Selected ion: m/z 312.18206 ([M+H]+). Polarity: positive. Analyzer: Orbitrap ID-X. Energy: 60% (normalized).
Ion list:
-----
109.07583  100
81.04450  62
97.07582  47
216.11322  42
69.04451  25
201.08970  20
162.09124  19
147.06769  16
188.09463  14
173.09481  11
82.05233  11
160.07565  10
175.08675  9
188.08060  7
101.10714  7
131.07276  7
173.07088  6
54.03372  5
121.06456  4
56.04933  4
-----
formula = C17H21N5O
precursor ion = C17H22N5O+
fragments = 216.11322 C12H14N3O+, 201.08970 C11H11N3O+, 188.09463 C11H12N2O+, 173.09481 C10H11N3+, 109.07583 C6H9N2+, 97.07582 C5H9N2+, 81.04450 C4H5N2+, 69.04451 C3H5N2+
groups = methoxy; benzene ring; imidazole
smiles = CCn1ccnc1CNc1ncc(-c2ccc(OC)cc2)n1C
